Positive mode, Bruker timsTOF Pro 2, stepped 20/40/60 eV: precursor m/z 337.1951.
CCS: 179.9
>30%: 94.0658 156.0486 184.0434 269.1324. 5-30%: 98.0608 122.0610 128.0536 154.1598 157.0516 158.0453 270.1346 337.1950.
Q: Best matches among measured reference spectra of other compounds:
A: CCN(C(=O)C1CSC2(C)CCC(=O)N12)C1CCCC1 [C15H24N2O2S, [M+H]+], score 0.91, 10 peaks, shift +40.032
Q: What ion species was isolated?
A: [M+H]+
Q: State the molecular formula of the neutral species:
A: C18H28N2O2S
Q: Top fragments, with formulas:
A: 269.1324 C13H21N2O2S+; 156.0486 C7H10NOS+; 94.0658 C6H8N+
Q: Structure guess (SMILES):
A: CC12CCC(=O)N1C(C(=O)N(C1CCCC1)C1CCCC1)CS2
